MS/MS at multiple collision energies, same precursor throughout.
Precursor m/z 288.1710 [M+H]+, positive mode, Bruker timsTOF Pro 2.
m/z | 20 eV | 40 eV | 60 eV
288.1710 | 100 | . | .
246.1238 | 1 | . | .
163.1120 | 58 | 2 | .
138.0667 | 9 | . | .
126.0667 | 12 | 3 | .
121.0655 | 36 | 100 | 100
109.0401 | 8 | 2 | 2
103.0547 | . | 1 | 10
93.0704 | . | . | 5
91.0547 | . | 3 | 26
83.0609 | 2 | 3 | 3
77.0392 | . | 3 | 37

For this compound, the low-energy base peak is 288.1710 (C16H22N3O2+) and the high-energy base peak is 121.0655 (C8H9O+).
Q: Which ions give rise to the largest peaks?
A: 163.1120 C11H15O+; 126.0667 C5H8N3O+; 121.0655 C8H9O+; 91.0547 C7H7+; 77.0392 C6H5+
Q: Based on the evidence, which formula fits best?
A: C16H21N3O2
Q: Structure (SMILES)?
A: CCCOc1ccc(CNC(=O)c2ccnn2C)c(C)c1
